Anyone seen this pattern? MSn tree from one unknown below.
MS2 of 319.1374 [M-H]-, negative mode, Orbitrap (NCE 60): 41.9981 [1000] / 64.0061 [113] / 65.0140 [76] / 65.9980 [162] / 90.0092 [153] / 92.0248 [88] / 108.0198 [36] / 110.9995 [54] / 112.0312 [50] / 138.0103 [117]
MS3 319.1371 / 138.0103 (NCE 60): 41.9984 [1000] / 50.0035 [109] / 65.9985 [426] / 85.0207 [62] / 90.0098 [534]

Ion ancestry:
C16H17F2N4O-, minus C11H16FN gives C5HFN3O-
- Elemental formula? C16H18F2N4O
- Resolved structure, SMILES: c1(C)ccccc1CC1CN(C(=O)Nc2cnn(C(F)F)c2)C1
